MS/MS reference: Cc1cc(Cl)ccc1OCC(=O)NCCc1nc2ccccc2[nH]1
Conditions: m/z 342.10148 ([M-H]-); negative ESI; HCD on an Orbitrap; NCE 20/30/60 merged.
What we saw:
141.01048[100] | 131.06069[79] | 342.10030[67] | 198.03178[59] | 284.09501[41] | 160.08719[37] | 140.02648[23] | 143.06077[6].
